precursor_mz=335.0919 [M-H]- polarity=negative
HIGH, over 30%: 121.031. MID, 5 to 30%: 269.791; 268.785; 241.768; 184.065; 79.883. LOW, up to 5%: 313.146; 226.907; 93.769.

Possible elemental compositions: C15H17ClN4O3 (+0.8 ppm), C10H20ClF3N4OS (-2.0 ppm), C13H14ClFN8 (-6.6 ppm); 91 CHNOPSFCl formulas within 10 ppm
Neutral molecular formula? C15H17ClN4O3
Elucidated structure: C1(c2ccccc2Cl)CN(C(=O)NCc2nonc2C)CCO1
Assigned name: 2-(2-chlorophenyl)-N-[(4-methyl-1,2,5-oxadiazol-3-yl)methyl]morpholine-4-carboxamide
MS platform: Bruker timsTOF Pro 2
Energy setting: 60 eV
CCS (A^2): 188.3
